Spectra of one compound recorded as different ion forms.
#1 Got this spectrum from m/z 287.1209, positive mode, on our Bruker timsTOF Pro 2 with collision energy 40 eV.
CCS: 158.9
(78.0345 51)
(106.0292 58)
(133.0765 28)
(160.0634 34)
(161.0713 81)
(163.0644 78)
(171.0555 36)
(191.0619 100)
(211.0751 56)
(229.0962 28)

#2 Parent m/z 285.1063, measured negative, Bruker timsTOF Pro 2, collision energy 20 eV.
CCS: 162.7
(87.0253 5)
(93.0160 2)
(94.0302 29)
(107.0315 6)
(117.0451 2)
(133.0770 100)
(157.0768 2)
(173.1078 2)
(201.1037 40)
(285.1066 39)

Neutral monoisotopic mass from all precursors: 286.1136 from 287.1209 as [M+H]+, 286.1136 from 285.1063 as [M-H]-.
1. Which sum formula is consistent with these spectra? C13H16F2N2O3
2. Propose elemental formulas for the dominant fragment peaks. from the [M-H]- precursor, 201.1037 C12H13N2O-, 133.0770 C8H9N2-, 107.0315 C4H5F2O-, 94.0302 C5H4NO-, 87.0253 C4H4FO-
3. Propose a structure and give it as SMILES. CC1CN(c2ncccc2C(=O)O)CC(C)(C(F)F)O1
4. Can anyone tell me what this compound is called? 2-[2-(difluoromethyl)-2,6-dimethylmorpholin-4-yl]pyridine-3-carboxylic acid
